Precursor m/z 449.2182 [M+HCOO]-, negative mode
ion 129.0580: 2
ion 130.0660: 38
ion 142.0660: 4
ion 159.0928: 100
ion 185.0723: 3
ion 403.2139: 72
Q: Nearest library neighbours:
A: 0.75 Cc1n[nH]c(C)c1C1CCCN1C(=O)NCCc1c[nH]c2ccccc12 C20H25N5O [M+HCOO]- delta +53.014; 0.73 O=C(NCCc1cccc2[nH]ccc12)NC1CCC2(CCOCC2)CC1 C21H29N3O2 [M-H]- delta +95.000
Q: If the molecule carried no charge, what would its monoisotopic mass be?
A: 404.2212
Q: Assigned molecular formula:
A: C24H28N4O2
Q: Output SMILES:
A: O=C(NCCc1cc2ccccc2[nH]1)NC1CCCN(C(=O)Cc2ccccc2)C1
Q: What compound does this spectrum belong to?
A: 3-[2-(1H-indol-2-yl)ethyl]-1-[1-(2-phenylacetyl)piperidin-3-yl]urea
Q: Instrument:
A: Bruker timsTOF Pro 2
Q: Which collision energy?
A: 20/40/60 eV combined
Q: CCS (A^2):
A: 206.0
